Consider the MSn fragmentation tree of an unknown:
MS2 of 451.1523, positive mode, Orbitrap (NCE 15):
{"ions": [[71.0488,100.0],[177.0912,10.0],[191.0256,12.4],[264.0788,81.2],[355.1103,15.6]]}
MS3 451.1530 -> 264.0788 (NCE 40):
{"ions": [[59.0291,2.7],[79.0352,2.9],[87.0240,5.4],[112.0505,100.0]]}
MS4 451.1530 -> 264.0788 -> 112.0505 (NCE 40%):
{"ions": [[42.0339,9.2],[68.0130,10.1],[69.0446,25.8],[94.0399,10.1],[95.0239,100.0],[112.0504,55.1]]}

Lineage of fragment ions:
C23H28ClO7+ -(C6H16ClO4)-> C17H12O3+
Which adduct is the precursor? [M+H]+. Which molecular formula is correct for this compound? C23H27ClO7. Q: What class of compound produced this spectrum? Organic oxygen compounds > Organooxygen compounds > Carbohydrates and carbohydrate conjugates. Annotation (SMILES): OCC1OC(c2ccc(Cl)c(Cc3ccc(OC4CCOC4)cc3)c2)C(O)C(O)C1O. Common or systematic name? Empagliflozin.
